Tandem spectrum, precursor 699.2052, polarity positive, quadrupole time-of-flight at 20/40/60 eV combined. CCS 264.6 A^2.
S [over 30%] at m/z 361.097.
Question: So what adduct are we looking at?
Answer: [2M+Na]+
Question: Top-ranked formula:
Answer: C16H16F2N2O4
